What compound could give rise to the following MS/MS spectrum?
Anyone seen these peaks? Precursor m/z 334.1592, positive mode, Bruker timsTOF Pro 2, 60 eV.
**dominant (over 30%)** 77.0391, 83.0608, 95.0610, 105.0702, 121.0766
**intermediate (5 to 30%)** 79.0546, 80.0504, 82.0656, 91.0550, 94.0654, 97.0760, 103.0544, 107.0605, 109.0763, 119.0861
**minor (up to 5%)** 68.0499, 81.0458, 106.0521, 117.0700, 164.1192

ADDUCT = [M+H]+
FORMULA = C17H23N3O2S
SMILES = C1(n2cc(C)cn2)CN(CCS(=O)(=O)c2cc(C)ccc2C)C1
NAME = 1-{1-[2-(2,5-dimethylbenzenesulfonyl)ethyl]azetidin-3-yl}-4-methyl-1H-pyrazole
